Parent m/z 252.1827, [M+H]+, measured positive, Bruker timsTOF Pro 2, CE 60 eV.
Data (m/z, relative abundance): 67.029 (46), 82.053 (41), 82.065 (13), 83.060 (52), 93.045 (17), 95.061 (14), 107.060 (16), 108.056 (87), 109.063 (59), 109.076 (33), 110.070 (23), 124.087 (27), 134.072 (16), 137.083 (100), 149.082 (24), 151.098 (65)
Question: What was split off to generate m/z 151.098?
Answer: C5H11NO
Question: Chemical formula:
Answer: C12H21N5O
Question: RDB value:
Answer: 5
Question: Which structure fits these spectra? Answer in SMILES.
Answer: COCCN1CCN(c2cc(C)nc(N)n2)CC1
